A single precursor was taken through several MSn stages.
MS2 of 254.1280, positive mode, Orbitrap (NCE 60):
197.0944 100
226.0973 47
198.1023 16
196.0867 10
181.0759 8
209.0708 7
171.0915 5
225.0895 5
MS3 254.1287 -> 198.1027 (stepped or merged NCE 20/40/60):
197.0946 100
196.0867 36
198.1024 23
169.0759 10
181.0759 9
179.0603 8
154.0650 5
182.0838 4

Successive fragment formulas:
C15H16N3O+ -(C3H4O)-> C12H12N3+
1. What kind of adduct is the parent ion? [M+H]+
2. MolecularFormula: C15H15N3O
3. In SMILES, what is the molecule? CCOc1ccc2nc3cc(N)ccc3c(N)c2c1
4. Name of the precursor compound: Ethacridine
